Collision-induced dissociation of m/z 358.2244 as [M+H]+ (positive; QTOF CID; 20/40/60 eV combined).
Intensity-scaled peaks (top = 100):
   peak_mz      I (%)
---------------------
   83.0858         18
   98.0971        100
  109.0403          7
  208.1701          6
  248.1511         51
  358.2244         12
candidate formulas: C16H28FN5O3 (-1.4 ppm), C19H27N5O2 (+1.8 ppm), C18H31NO6 (+5.6 ppm), C14H25F2N9 (-8.3 ppm); 30 CHNOPSFCl formulas within 10 ppm
formula: C19H27N5O2
fragments: 248.1511 C12H18N5O+, 208.1701 C13H22NO+, 109.0403 C5H5N2O+, 98.0971 C6H12N+, 83.0858 C6H11+
groups: amide; pyrazole
smiles: Cn1cc(-c2nc(C3CCCCCN3C(=O)C3CCCCC3)no2)cn1
name: 1-cyclohexanecarbonyl-2-[5-(1-methyl-1H-pyrazol-4-yl)-1,2,4-oxadiazol-3-yl]azepane
